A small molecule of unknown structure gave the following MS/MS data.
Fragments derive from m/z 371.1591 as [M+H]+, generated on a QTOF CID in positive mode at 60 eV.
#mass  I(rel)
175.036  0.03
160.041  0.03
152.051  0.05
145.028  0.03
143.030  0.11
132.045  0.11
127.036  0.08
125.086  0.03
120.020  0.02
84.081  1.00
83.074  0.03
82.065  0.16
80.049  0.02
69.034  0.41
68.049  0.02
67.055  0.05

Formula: C18H21F3N2O3
Name: N-(1-cyclopropanecarbonylpiperidin-4-yl)-2-[2-(trifluoromethyl)phenoxy]acetamide
Smiles: O=C(COc1ccccc1C(F)(F)F)NC1CCN(C(=O)C2CC2)CC1
